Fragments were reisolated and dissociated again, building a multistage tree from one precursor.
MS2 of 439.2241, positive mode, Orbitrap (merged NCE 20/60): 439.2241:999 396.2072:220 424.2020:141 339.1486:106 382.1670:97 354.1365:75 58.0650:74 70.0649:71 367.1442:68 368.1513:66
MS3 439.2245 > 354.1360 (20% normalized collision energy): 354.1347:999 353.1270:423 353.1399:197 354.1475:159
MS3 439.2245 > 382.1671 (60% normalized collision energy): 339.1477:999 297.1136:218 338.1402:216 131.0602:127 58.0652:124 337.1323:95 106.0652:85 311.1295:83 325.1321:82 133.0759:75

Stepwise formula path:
C26H27N6O+ -(C5H11N)-> C21H16N5O+
C26H27N6O+ -(C3H7N)-> C23H20N5O+
1. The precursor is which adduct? [M+H]+
2. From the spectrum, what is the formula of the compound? C26H26N6O
3. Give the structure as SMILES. COc1ccc(-c2nc3ccc(-c4nc5ccc(N6CCN(C)CC6)cc5[nH]4)cc3[nH]2)cc1
